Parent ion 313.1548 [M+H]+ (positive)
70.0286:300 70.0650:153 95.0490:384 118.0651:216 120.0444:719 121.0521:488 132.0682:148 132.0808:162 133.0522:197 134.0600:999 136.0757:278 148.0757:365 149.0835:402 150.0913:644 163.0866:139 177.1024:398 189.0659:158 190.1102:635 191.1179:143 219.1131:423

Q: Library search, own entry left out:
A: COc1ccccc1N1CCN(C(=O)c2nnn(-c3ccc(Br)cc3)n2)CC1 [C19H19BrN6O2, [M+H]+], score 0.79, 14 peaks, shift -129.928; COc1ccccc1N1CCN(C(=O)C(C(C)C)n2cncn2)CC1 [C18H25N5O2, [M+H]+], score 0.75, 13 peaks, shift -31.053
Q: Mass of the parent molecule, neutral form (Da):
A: 312.1474
Q: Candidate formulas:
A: C18H20N2O3 (+0.4 ppm), C10H22ClFN6O2 (-0.5 ppm), C15H24ClF3O (+2.4 ppm), C13H20F4N2O2 (+4.6 ppm); 19 CHNOPSFCl formulas within 5 ppm
Q: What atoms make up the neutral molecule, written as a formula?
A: C18H20N2O3
Q: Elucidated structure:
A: COc1ccccc1N1CCN(C(=O)Oc2ccccc2)CC1
Q: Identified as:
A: phenyl 4-(2-methoxyphenyl)piperazine-1-carboxylate
Q: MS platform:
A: Orbitrap ID-X
Q: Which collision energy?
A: NCE 60
